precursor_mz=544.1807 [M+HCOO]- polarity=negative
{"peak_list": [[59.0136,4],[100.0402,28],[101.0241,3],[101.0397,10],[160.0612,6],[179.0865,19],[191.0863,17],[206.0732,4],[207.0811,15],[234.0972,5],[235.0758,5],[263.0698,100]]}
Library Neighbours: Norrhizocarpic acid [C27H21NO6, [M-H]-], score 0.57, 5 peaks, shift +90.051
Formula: C26H29NO9
Fragments: 263.0698 C17H11O3-; 235.0758 C16H11O2-; 207.0811 C15H11O-; 191.0863 C15H11-; 179.0865 C14H11-; 160.0612 C6H10NO4-; 101.0397 C8H5-; 100.0402 C4H6NO2-
Smiles: COCC1OC(OC2OC(=O)C(C(O)c3ccccc3)=C2c2ccccc2)C(NC(C)=O)C(O)C1O
Instrument: Orbitrap ID-X
Collision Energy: merged NCE 15/20/60
